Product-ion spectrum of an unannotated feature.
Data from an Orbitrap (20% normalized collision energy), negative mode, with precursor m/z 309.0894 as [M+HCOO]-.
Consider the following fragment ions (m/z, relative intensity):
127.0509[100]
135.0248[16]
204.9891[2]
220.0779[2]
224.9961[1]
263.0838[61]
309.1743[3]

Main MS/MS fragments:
263.0838 C13H12FN2O3-, 135.0248 C8H4FO-, 127.0509 C5H7N2O2-
Fragment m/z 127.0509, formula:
C5H7N2O2-
Losses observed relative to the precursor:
CH2O2 (formic acid from the adduct) to 263.0838
Which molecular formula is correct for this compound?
C13H13FN2O3
What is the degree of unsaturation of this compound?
8
Please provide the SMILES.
O=C1CCC(NC(=O)Cc2ccc(F)cc2)C(=O)N1
